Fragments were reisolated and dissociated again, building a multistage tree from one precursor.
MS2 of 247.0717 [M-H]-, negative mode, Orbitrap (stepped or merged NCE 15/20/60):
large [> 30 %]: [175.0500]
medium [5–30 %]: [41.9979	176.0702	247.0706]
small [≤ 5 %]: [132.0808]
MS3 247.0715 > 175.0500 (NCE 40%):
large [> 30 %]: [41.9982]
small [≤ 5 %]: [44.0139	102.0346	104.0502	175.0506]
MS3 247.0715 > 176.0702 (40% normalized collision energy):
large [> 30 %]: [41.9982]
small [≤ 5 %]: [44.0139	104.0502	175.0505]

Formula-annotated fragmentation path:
C12H11N2O4- -(C3H4O2)-> C9H7N2O2-
Formula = C12H12N2O4
Class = Organoheterocyclic compounds > Azolidines > Imidazolidines
Name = 3-(2,5-dioxo-4-phenylimidazolidin-4-yl)propanoic acid
Smiles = O=C(O)CCC1(c2ccccc2)NC(=O)NC1=O
